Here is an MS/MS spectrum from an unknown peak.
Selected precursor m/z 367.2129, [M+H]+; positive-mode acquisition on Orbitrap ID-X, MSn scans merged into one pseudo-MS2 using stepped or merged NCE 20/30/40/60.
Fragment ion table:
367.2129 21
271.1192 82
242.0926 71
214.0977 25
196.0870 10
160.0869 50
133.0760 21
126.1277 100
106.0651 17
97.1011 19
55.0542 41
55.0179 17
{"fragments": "271.1192 C14H15N4O2+; 242.0926 C13H12N3O2+; 160.0869 C9H10N3+; 126.1277 C8H16N+; 55.0542 C4H7+", "formula": "C21H26N4O2", "rdbe": "11", "smiles": "CC1CCC(N2CC(C(=O)Nc3cn[nH]c3-c3ccccc3)CC2=O)CC1"}
